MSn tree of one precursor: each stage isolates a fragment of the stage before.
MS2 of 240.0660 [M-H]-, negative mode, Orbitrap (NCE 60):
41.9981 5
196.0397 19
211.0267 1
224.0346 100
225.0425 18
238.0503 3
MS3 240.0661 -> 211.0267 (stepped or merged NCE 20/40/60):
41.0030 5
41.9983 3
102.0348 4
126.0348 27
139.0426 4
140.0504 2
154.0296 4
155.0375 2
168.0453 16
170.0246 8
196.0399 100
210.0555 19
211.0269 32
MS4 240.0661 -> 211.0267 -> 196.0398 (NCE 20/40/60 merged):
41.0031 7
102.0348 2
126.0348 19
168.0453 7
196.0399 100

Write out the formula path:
C14H10NO3- -(C2H5)-> C12H5NO3-
- Suggest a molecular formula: C14H11NO3
- Structure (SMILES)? c1ccc2c(c1)C(=O)C(=O)C1=C2NC(=O)C1(C)C
